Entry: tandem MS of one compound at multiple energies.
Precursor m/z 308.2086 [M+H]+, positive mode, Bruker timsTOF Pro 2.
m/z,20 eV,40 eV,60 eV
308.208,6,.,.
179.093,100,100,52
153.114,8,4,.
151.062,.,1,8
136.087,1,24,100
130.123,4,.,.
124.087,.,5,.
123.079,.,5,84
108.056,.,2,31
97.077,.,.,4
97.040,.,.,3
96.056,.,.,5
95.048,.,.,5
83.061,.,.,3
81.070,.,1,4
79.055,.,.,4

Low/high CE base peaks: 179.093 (C8H11N4O+) / 136.087 (C7H10N3+).
Annotate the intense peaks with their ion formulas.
179.093 C8H11N4O+, 136.087 C7H10N3+, 108.056 C5H6N3+
Suggest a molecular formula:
C15H25N5O2
Which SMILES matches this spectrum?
COCC1(CNC(=O)NCCc2nnc3n2CCC3)CCC1
Name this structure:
3-{[1-(methoxymethyl)cyclobutyl]methyl}-1-(2-{5H,6H,7H-pyrrolo[2,1-c][1,2,4]triazol-3-yl}ethyl)urea
